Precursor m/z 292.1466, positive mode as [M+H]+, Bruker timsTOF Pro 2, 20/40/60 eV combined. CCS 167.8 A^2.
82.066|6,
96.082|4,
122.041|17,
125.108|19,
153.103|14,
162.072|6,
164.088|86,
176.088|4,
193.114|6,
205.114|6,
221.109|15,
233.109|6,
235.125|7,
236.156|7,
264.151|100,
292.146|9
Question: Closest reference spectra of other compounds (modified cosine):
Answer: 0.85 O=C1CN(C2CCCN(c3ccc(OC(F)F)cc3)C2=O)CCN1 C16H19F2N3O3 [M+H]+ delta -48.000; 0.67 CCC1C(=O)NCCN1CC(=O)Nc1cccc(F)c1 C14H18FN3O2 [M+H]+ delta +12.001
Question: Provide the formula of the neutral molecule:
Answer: C15H18FN3O2
Question: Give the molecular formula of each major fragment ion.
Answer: 264.151 C14H19FN3O+; 236.156 C13H19FN3+; 235.125 C13H16FN2O+; 221.109 C12H14FN2O+; 164.088 C10H11FN+; 153.103 C8H13N2O+; 125.108 C7H13N2+; 122.041 C7H5FN+
Question: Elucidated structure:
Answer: O=C1CN(C2CCCN(c3ccccc3F)C2=O)CCN1
